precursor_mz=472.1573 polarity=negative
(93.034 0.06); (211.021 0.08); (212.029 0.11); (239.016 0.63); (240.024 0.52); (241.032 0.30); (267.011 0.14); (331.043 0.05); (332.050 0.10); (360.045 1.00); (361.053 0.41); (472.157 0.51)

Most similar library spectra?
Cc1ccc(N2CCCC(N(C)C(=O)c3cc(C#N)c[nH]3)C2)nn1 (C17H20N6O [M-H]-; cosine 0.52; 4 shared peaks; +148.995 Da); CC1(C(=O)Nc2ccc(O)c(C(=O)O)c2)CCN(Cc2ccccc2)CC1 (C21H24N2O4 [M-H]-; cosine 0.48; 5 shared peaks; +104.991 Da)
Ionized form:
[M-H]-
Chemical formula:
C28H27NO4S
Note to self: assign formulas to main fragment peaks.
361.053 C21H13O4S-, 240.024 C14H8O2S-, 239.016 C14H7O2S-
Which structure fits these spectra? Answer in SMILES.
O=C(c1ccc(OCCN2CCCCC2)cc1)c1c(-c2ccc(O)cc2)sc2cc(O)ccc12
Identify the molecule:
raloxifene
Which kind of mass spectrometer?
Orbitrap ID-X
Energy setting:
merged NCE 20/45/60
